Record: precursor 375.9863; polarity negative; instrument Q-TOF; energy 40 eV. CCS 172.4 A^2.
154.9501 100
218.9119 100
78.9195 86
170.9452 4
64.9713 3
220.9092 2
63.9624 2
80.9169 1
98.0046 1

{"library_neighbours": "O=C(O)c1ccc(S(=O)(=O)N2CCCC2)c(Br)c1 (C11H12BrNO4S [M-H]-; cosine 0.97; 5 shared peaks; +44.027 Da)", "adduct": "[M-H]-", "formula": "C13H16BrNO5S", "precursor_ion": "C13H15BrNO5S-", "groups": "carboxylic acid, methoxy, sulfonamide, benzene ring, pyrrolidine, aryl bromide", "smiles": "c1(Br)ccc(S(=O)(=O)N2CCCC2(COC)C(=O)O)cc1"}
